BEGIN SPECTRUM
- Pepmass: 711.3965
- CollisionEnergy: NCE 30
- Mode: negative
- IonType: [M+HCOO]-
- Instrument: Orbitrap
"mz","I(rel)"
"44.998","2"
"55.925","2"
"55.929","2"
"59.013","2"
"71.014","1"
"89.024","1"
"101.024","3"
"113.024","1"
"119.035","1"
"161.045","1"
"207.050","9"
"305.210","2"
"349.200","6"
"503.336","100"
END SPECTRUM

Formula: C36H58O11
Smiles: CC1(C)CCC2(C(=O)OC3OC(CO)C(O)C(O)C3O)CCC3(C)C(=CCC4C5(C)CC(O)C(O)C(C)(C)C5C(O)CC43C)C2C1O
